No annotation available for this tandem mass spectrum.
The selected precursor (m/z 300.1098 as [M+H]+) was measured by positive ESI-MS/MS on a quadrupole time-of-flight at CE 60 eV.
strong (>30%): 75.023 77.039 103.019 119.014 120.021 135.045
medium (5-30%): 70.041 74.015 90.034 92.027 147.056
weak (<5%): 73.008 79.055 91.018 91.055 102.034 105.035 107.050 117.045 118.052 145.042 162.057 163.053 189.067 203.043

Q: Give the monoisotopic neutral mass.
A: 299.1018
Q: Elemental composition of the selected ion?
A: C14H14N5O3+
Q: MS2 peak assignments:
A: 135.045 C8H7O2+, 119.014 C7H3O2+, 103.019 C7H3O+, 77.039 C6H5+, 75.023 C6H3+
Q: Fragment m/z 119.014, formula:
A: C7H3O2+
Q: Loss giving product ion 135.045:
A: C6H7N5O
Q: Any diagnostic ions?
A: 105.035 = benzoyl, 77.039 = phenyl
Q: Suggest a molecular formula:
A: C14H13N5O3
Q: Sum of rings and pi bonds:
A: 11
Q: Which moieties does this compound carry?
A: ester; methoxy; benzene ring
Q: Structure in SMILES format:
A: COC(=O)c1ccc(-c2noc(CCn3cncn3)n2)cc1
